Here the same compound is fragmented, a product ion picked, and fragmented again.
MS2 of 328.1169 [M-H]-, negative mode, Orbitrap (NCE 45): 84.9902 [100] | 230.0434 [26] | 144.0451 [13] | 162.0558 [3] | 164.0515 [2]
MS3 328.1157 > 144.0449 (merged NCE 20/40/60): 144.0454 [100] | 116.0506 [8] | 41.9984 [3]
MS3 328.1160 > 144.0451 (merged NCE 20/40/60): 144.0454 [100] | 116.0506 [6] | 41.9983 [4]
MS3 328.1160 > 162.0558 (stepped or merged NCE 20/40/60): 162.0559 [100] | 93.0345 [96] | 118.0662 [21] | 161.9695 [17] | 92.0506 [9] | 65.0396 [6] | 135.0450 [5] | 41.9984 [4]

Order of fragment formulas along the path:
C16H17F3NO3- -(C7H11F3O2)-> C9H6NO-
C16H17F3NO3- -(C7H11F3O2)-> C9H6NO-
C16H17F3NO3- -(C7H9F3O)-> C9H8NO2-
FORMULA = C16H18F3NO3
SMILES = O=C(NC1CCC12CCOCC2)c1cccc(OC(F)(F)F)c1
